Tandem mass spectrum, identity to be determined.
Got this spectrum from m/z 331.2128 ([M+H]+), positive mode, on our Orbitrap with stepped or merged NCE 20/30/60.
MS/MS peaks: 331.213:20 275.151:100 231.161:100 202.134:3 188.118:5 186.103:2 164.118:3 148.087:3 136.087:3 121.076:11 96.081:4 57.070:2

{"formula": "C18H26N4O2", "groups": "carbamate; pyrrolidine", "smiles": "CC(C)(C)OC(=O)N1CC2CN(c3cc4c(nn3)CCC4)CC2C1"}
